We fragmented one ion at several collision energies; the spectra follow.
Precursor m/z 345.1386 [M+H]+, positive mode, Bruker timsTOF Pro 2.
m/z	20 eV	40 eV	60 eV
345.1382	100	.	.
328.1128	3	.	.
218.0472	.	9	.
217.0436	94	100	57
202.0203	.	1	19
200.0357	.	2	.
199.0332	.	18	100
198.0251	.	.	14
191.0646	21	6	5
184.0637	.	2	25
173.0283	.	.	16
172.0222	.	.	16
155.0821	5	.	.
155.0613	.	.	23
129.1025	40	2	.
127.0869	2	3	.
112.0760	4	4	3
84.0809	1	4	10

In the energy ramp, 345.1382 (C17H21N4O2S+) starts as the base peak and 199.0332 (C11H7N2S+) ends as it.
{"fragments": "217.0436 C11H9N2OS+; 202.0203 C10H6N2OS+; 199.0332 C11H7N2S+; 198.0251 C11H6N2S+; 191.0646 C10H11N2S+; 184.0637 C11H8N2O+; 173.0283 C10H7NS+; 172.0222 C10H6NS+", "formula": "C17H20N4O2S", "smiles": "Cc1cc(-c2ncccc2NC(=O)N2CCCC(C(N)=O)C2)cs1"}
